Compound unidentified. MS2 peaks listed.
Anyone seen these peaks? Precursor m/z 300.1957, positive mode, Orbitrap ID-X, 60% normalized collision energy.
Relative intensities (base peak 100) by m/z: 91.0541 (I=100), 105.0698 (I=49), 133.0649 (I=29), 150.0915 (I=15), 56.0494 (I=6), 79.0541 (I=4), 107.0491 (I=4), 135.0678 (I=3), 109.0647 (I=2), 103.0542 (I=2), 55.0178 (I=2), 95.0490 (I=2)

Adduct [M+H]+ -> M = 300.1957 - 1.0073 = 299.1884 Da
Within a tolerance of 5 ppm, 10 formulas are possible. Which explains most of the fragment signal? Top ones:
C19H25NO2 -0.4 ppm, 100%
C14H26ClN5 +2.5 ppm, 93%
C12H25N7S -2.6 ppm, 74%
C16H26FNO3 -4.2 ppm, 86%
C12H22FN7O +4.8 ppm, 100%
Rather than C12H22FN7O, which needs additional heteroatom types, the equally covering C19H25NO2 is selected (-0.4 ppm, RDBE 8).
Fragment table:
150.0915 C9H12NO+, loss of C10H14O
133.0649 C9H9O+, loss of C10H17NO
107.0491 C7H7O+, loss of C12H19NO
105.0698 C8H9+, loss of C11H17NO2
91.0541 C7H7+, loss of C12H19NO2; benzyl/tropylium
79.0541 C6H7+, loss of C13H19NO2
56.0494 C3H6N+, loss of C16H20O2
Fragment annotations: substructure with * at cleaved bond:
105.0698 *CCc1ccccc1
91.0541 *Cc1ccccc1
79.0541 *c1ccccc1
56.0494 *CC(C)N*
Compound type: Benzenoids > Benzene and substituted derivatives > Phenylpropanes
The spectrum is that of Lopac-N-153, C19H25NO2, SMILES CC(CCc1ccccc1)NC(C)C(O)c1ccc(O)cc1.
